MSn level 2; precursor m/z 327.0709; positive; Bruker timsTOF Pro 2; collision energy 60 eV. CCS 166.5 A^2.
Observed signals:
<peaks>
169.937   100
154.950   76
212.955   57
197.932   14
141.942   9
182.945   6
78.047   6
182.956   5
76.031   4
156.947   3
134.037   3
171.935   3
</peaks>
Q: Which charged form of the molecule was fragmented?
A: [M+H]+
Q: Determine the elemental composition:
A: C14H19BrN2O2
Q: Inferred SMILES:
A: CNC1CCN(C(=O)c2ccc(Br)cc2OC)CC1
